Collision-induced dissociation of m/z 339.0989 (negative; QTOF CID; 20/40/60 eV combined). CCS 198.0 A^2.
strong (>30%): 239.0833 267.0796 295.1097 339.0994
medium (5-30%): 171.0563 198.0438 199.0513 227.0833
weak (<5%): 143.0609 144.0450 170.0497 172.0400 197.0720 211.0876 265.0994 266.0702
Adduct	[M-H]-
Formula	C18H16N2O5
Smiles	O=C(O)C1CC1C(=O)Nc1cccc(-c2ccc3c(c2)OCCO3)n1
